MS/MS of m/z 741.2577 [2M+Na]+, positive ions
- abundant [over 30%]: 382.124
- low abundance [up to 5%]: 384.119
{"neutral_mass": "359.1337", "formula": "C15H25N3O3S2", "instrument": "Bruker timsTOF Pro 2", "collision_energy": "40 eV", "ccs": "251.1"}
